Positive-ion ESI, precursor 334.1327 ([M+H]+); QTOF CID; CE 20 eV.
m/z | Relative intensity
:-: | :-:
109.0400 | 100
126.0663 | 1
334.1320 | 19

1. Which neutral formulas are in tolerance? C15H25ClNO3P (-1.9 ppm), C17H20ClN3O2 (+3.1 ppm), C18H23NOS2 (+10.0 ppm); 57 CHNOPSFCl formulas within 10 ppm
2. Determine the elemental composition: C17H20ClN3O2
3. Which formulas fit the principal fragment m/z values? 109.0400 C5H5N2O+
4. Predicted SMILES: Cn1cc(C(=O)NCC2(c3cccc(Cl)c3)CCOCC2)cn1
